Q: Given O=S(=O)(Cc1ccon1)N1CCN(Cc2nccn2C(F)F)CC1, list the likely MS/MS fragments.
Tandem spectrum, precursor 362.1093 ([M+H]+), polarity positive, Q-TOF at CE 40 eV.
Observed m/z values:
83.0612 3 C4H7N2+
97.0768 8 C5H9N2+
98.0844 19 C5H10N2+
244.0759 100 C9H14N3O3S+
